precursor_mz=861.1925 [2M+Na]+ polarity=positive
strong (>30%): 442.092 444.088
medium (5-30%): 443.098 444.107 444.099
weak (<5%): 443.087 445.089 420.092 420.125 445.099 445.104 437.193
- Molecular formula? C23H18ClN3O3
- What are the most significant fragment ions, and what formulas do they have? 442.092 C23H18ClN3NaO3+
- Which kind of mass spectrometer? Bruker timsTOF Pro 2
- CE: stepped 20/40/60 eV
- Collision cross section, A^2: 283.2
